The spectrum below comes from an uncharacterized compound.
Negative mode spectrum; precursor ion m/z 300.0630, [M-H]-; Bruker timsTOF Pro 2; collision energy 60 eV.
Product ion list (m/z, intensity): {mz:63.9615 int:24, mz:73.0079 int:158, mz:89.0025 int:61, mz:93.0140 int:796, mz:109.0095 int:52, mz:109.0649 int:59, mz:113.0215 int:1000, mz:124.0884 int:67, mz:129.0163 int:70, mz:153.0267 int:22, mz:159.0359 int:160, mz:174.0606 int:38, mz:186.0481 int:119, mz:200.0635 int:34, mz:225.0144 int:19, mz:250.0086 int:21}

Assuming [M-H]-, what neutral mass results? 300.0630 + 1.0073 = 301.0703 Da.
10 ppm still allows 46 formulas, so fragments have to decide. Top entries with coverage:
C13H17FNO2PS +0.4 ppm, 100%
C12H13F2N3O2S +2.1 ppm, 100%
C13H14F2NO3P +7.8 ppm, 98%
On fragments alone C12H13F2N3O2S and C13H17FNO2PS are a draw. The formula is C12H13F2N3O2S (+2.1 ppm, RDBE 7).
Explained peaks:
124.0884 C6H10N3-, loss of C6H2F2O2S
113.0215 C6H3F2-, loss of C6H9N3O2S
93.0140 C6H2F-, loss of C6H10FN3O2S
73.0079 C6H-, loss of C6H11F2N3O2S
Product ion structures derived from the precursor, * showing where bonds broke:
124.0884 *Nc1c(C)c(C)nn1C
113.0215 *c1cccc(F)c1F
The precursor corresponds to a C12H13F2N3O2S species with structure Cc1nn(C)c(NS(=O)(=O)c2cccc(F)c2F)c1C.
